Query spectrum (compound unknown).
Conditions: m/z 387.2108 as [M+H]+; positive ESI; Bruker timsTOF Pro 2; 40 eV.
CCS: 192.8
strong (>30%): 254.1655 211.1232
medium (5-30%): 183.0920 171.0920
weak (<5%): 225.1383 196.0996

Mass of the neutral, [M+H]+ basis: 387.2108 - 1.0073 = 386.2035 Da
Within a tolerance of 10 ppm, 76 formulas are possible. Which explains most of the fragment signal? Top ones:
C20H24F2N6 +1.2 ppm, 100%
C22H30N2O2S +1.9 ppm, 100%
C20H35O3PS -2.4 ppm, 77%
C12H28F2N8O2S +2.9 ppm, 84%
C13H27N10O2P -5.4 ppm, 96%
Coverage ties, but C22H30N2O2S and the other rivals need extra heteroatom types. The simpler C20H24F2N6 is right (+1.2 ppm; RDBE 11).
MS2 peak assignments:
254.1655 C16H20N3+, loss of C4H5F2N3
225.1383 C15H17N2+, loss of C5H8F2N4
211.1232 C14H15N2+, loss of C6H10F2N4
183.0920 C12H11N2+, loss of C8H14F2N4
171.0920 C11H11N2+, loss of C9H14F2N4
Bond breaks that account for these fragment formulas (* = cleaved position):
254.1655 *CN1Cc2cnn(-c3ccccc3)c2CC(C)(C)C1
225.1383 *Cc1cnn(-c2ccccc2)c1CC(C)(C)C*
171.0920 *Cc1cnn(-c2ccccc2)c1C*
Best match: CC1(C)Cc2c(cnn2-c2ccccc2)CN(Cc2ncnn2CC(F)F)C1 [C20H24F2N6]
